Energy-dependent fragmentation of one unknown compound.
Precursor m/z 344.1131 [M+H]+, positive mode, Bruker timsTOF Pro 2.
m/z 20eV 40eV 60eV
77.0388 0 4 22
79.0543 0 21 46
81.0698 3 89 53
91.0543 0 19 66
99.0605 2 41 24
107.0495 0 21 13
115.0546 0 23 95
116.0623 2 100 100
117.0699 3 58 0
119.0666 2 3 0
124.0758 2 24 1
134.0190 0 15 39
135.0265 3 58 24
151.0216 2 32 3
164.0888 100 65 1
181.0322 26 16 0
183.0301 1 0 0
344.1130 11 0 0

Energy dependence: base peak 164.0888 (C7H12F2NO+) at low CE -> 116.0623 (C9H8+) at high CE.
FRAGMENTS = 181.0322 C9H9O2S+; 164.0888 C7H12F2NO+; 151.0216 C8H7OS+; 135.0265 C8H7S+; 134.0190 C8H6S+; 124.0758 C7H10NO+; 117.0699 C9H9+; 116.0623 C9H8+
FORMULA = C16H19F2NO3S
SMILES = O=C(NC1CCS(=O)(=O)c2ccccc21)C1(C(F)F)CCCC1
NAME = 1-(difluoromethyl)-N-(1,1-dioxo-3,4-dihydro-2H-1lambda6-benzothiopyran-4-yl)cyclopentane-1-carboxamide
